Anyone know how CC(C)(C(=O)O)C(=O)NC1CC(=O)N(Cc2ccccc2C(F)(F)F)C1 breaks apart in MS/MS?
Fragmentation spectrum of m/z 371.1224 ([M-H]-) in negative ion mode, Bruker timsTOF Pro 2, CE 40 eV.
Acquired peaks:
{81.0220 6% | 82.0168 4% | 86.0616 100% | 152.0499 3% | 159.0434 53% | 180.0458 3% | 200.0516 9% | 240.0645 15% | 241.0602 7%}
CCS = 179.9
